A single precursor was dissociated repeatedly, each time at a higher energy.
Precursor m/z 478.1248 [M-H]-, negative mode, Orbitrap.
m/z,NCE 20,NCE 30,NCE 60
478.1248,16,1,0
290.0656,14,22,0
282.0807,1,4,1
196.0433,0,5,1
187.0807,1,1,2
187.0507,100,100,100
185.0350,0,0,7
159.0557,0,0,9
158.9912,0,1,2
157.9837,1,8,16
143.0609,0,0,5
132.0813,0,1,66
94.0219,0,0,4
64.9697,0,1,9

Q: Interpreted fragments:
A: 290.0656 C15H13FNO2S-; 187.0507 C10H7N2O2-; 132.0813 C9H10N-
Q: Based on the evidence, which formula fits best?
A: C25H22FN3O4S
Q: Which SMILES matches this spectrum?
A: CC1Cc2ccccc2N1S(=O)(=O)c1ccc(F)c(C(=O)Nc2ccc3c(c2)CCC(=O)N3)c1
